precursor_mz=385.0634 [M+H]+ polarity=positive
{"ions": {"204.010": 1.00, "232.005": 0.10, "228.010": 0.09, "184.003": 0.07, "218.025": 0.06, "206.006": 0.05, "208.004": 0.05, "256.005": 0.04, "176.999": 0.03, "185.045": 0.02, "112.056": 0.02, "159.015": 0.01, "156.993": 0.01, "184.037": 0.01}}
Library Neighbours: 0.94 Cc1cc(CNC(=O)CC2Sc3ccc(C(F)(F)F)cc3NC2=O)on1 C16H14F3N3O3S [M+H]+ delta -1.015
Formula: C17H12F4N2O2S
Rdbe: 11
Smiles: O=C(CC1Sc2ccc(C(F)(F)F)cc2NC1=O)Nc1ccc(F)cc1
Instrument: Bruker timsTOF Pro 2
Collision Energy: 60 eV
Ccs: 185.6
